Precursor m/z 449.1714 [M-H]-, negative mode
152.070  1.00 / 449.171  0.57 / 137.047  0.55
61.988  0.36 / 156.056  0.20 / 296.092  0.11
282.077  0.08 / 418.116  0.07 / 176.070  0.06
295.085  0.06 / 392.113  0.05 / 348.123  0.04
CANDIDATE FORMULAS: C21H23ClN10 (-2.0 ppm), C26H27FN2O2S (+2.1 ppm), C26H22N6O2 (-3.9 ppm); 113 CHNOPSFCl formulas within 5 ppm
FORMULA: C26H22N6O2
FRAGMENTS: 418.116 C24H14N6O2-; 296.092 C18H10N5-; 295.085 C18H9N5-; 282.077 C17H8N5-
RDBE: 19
GROUPS: methoxy; benzene ring; imidazole
NAME: 1-(3,5-dimethoxyphenyl)-3-(1-methyl-1H-benzimidazol-2-yl)-1H-pyrrolo[2,3-b]quinoxalin-2-amine
SMILES: COc1cc(OC)cc(-n2c(N)c(-c3nc4ccccc4n3C)c3nc4ccccc4nc32)c1
INSTRUMENT: Orbitrap ID-X
COLLISION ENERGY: merged NCE 20/45/60
